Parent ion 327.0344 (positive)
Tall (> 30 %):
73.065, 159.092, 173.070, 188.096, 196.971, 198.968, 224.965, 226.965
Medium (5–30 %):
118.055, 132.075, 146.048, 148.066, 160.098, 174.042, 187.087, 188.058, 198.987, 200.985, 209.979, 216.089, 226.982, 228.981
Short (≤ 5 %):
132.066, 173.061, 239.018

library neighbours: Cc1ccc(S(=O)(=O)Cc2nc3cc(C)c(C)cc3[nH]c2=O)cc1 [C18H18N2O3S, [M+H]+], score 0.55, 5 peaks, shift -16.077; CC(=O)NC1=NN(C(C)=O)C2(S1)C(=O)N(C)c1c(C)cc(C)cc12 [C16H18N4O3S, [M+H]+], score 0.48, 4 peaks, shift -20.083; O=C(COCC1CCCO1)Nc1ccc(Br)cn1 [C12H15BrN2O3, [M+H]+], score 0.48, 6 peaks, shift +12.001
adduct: [M+H]+
neutral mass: 326.0266
formula: C13H15BrN2O3
fragments: 224.965 C8H6BrN2O+, 216.089 C12H12N2O2+, 196.971 C7H6BrN2+, 188.096 C11H12N2O+, 187.087 C11H11N2O+, 173.070 C10H9N2O+, 159.092 C10H11N2+, 73.065 C4H9O+
smiles: CCC(OC)C(=O)N1CC(=O)Nc2ccc(Br)cc21
instrument: Bruker timsTOF Pro 2
collision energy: 40 eV
ccs: 161.7
